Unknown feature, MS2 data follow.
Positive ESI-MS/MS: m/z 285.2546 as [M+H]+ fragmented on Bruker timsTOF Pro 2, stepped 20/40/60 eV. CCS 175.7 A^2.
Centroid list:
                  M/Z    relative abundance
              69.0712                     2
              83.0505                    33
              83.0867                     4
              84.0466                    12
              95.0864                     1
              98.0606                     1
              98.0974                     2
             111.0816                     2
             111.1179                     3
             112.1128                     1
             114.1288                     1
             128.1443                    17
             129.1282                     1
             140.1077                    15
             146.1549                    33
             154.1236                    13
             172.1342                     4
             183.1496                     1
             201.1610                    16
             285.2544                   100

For [M+H]+ the neutral molecule weighs 285.2546 - 1.0073 = 284.2473.
Of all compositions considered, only C16H32N2O2 agrees within 10 ppm (error +3.3 ppm, RDBE 2).
Here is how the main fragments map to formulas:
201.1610 C10H21N2O2+, loss of C6H12
172.1342 C9H18NO2+, loss of C7H15N
154.1236 C9H16NO+, loss of C7H17NO
146.1549 C8H20NO+, loss of C8H13NO
140.1077 C8H14NO+, loss of C8H19NO
128.1443 C8H18N+, loss of C8H15NO2
84.0466 C4H6NO+, loss of C12H27NO
83.0867 C6H11+, loss of C10H22N2O2
83.0505 C5H7O+, loss of C11H26N2O
Conclusion: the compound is CC(C)CC(CCO)CNC(=O)N1CC(C)(C)C1(C)C, formula C16H32N2O2.
Because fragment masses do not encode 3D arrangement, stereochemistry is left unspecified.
